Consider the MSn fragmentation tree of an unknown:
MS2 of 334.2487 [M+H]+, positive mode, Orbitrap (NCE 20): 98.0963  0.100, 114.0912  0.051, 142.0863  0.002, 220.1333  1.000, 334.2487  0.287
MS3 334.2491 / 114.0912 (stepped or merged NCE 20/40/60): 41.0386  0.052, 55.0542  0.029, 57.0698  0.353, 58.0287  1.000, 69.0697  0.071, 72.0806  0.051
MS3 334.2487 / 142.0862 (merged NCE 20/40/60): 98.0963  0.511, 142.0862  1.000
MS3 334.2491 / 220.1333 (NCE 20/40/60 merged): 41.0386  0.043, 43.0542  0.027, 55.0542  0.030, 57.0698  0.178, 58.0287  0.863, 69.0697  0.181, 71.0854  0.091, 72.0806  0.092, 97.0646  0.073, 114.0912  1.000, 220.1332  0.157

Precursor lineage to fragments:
C19H32N3O2+, minus C13H20N2O gives C6H12NO+
C19H32N3O2+, minus C6H14N2 gives C13H18NO2+
Formula	C19H31N3O2
Smiles	CC(C)(C)NC(=O)COc1ccc(CNCC2CCNCC2)cc1
